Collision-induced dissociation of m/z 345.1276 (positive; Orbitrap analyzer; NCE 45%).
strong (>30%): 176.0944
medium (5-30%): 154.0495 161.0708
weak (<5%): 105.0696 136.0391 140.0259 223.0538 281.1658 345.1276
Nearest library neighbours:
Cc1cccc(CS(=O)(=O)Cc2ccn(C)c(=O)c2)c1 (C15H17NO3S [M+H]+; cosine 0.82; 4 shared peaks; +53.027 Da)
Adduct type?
[M+H]+
Which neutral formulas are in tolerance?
C18H18ClFN4 (-0.2 ppm), C15H18F6O2 (-2.3 ppm), C16H25O4PS (-2.3 ppm), C18H20N2O3S (+2.5 ppm), C17H25ClO3S (-2.8 ppm); 42 CHNOPSFCl formulas within 5 ppm
Formula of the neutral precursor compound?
C18H20N2O3S
What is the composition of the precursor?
C18H21N2O3S+
Can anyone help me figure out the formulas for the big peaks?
176.0944 C10H12N2O+; 161.0708 C9H9N2O+
What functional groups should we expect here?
lactam, aniline nitrogen, sulfonamide, benzene ring
Structure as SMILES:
Cc1cccc(CS(=O)(=O)Nc2ccc3c(c2)CCC(=O)N3C)c1
